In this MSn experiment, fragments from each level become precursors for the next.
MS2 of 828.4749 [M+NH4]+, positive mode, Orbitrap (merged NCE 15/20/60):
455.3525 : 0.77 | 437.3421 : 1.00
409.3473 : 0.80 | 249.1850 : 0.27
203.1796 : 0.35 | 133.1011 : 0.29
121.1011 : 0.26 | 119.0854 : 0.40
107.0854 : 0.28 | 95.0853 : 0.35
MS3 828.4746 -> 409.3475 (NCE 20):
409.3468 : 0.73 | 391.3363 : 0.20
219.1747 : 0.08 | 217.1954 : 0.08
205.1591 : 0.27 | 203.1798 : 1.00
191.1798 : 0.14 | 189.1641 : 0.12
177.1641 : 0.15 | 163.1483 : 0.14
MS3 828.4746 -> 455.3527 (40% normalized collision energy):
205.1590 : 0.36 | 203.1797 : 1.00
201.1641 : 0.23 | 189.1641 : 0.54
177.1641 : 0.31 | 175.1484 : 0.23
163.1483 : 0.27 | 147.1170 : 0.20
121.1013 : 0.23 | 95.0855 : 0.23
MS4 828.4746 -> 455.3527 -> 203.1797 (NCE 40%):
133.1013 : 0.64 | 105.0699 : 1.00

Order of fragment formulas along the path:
C42H70NO15+ -(C13H25NO14)-> C29H45O+
C42H70NO15+ -(C12H23NO12)-> C30H47O3+ -(C15H24O3)-> C15H23+
FORMULA: C42H66O15
CLASS: Terpene glycosides
SMILES: OC1C(C(=O)O)OC(OC2C(O)CC3(C)C(CCC4(C)C3CC=C3C5CC(C)(C)CCC5(C(=O)OC5OC(CO)C(O)C(O)C5O)CCC34C)C2(C)C)C(O)C1O
REPORTED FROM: Galium rivale
